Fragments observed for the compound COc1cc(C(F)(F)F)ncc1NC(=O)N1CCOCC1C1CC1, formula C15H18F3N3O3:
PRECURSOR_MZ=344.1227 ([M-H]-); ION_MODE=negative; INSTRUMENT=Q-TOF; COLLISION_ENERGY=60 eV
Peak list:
mz_values = { 119.004, 139.994, 149.008, 149.013, 155.005, 174.005, 175.024, 176.020, 183.001, 187.013, 189.029, 203.008 };
intensity_values = { 3, 3, 10, 2, 5, 3, 3, 91, 4, 9, 6, 100 };
ann = ["", "", "", "", "C6HF2N2O-", "C6HF3N2O-", "", "C6H3F3N2O-", "C7HF2N2O2-", "C7H2F3N2O-", "C7H4F3N2O-", "C7H2F3N2O2-"]
CCS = 177.1
